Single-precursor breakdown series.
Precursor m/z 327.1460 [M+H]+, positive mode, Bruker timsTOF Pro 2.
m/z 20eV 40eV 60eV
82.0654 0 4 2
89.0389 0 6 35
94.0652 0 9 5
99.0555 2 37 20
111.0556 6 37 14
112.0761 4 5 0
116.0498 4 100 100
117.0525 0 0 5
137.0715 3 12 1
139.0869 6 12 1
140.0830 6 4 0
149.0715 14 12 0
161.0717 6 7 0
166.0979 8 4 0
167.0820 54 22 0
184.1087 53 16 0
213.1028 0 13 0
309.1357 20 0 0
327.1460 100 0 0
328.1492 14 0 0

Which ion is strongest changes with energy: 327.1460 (C17H19N4O3+) at the low end, 116.0498 (C8H6N+) at the high end.
Fragments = 309.1357 C17H17N4O2+, 213.1028 C13H13N2O+, 184.1087 C8H14N3O2+, 167.0820 C8H11N2O2+, 149.0715 C8H9N2O+, 139.0869 C7H11N2O+, 137.0715 C7H9N2O+, 116.0498 C8H6N+
Formula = C17H18N4O3
Smiles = Cn1cc(OC2COCC2NC(=O)Cc2ccc(C#N)cc2)cn1
